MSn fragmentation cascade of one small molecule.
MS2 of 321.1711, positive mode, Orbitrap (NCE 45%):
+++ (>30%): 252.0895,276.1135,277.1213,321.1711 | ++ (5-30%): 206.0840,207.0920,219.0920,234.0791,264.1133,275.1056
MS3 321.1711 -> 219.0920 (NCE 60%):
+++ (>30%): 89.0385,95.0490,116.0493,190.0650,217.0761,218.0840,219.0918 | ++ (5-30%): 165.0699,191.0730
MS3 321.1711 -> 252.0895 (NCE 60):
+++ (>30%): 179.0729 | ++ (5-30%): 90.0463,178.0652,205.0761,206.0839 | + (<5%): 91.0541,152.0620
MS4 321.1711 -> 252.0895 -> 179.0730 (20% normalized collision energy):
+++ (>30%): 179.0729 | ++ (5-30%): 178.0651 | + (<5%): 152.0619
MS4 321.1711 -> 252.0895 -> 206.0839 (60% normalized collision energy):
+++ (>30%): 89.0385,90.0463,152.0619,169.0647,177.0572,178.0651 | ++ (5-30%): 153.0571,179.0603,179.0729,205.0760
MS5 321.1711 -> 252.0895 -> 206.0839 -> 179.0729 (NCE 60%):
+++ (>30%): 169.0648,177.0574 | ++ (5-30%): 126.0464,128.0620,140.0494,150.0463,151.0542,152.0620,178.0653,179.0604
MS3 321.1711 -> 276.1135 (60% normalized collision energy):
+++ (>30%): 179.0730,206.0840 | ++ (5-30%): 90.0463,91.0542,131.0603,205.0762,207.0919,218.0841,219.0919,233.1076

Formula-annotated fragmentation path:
C19H21N4O+ -(C4H10N2O)-> C15H11N2+
C19H21N4O+ -(C2H7N)-> C17H14N3O+
1. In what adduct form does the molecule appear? [M+H]+
2. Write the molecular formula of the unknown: C19H20N4O
3. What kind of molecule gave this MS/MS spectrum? Organoheterocyclic compounds > Benzimidazoles > Phenylbenzimidazoles
4. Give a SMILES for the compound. CN(C)Cc1ccc(-c2nc3cccc4c3n2CCNC4=O)cc1
